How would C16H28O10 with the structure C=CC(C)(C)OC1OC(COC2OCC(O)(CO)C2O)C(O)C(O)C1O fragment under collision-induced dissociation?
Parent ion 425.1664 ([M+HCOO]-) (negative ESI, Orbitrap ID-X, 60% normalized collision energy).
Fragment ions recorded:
41.0030: 5 <C2HO->
43.0186: 4 <C2H3O->
44.9978: 24 <CHO2->
55.0185: 14 <C3H3O->
57.0342: 8 <C3H5O->
59.0135: 78 <C2H3O2->
71.0135: 100 <C3H3O2->
73.0291: 44 <C3H5O2->
75.0083: 3 <C2H3O3->
83.0135: 14 <C4H3O2->
85.0291: 53 <C4H5O2->
87.0085: 3 <C3H3O3->
89.0240: 20 <C3H5O3->
95.0134: 10 <C5H3O2->
97.0292: 5 <C5H5O2->
99.0084: 15 <C4H3O3->
101.0240: 55 <C4H5O3->
113.0241: 33 <C5H5O3->
125.0240: 4 <C6H5O3->
161.0451: 6 <C6H9O5->
